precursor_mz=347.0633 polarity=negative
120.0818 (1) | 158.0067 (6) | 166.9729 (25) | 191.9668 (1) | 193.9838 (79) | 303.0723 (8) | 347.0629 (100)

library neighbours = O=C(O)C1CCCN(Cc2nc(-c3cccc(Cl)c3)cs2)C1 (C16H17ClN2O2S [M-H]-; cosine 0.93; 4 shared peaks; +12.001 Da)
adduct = [M-H]-
neutral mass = 348.0699
formula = C17H17ClN2O2S
fragments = 303.0723 C16H16ClN2S-, 193.9838 C9H5ClNS-, 158.0067 C9H4NS-
smiles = O=C(O)C1CC2CCC1N2Cc1nc(-c2cccc(Cl)c2)cs1
instrument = Bruker timsTOF Pro 2
collision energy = stepped 20/40/60 eV
ccs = 192.3
